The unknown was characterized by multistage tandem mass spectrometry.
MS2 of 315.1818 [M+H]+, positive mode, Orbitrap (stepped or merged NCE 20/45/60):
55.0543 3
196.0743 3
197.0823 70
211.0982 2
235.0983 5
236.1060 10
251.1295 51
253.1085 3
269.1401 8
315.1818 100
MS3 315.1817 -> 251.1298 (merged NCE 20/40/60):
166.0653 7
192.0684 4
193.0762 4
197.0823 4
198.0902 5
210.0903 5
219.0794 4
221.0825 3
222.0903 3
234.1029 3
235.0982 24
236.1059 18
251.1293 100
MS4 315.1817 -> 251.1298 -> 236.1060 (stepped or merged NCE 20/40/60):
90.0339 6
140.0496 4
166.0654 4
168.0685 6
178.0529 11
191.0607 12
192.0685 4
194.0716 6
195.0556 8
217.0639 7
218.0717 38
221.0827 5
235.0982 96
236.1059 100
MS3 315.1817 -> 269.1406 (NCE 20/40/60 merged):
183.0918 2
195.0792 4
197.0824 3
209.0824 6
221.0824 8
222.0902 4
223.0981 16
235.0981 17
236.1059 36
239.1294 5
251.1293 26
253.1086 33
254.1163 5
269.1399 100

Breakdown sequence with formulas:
C17H23N4O2+ -(C2H8O2)-> C15H15N4+ -(CH3)-> C14H12N4+
C17H23N4O2+ -(C2H6O)-> C15H17N4O+
Anyone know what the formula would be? C17H22N4O2. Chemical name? 1-[2-(ethoxymethyl)-4-imino-5H-imidazo[4,5-c]quinolin-1-yl]-2-methylpropan-2-ol. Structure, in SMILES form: CCOCc1nc2c(N)nc3ccccc3c2n1CC(C)(C)O.
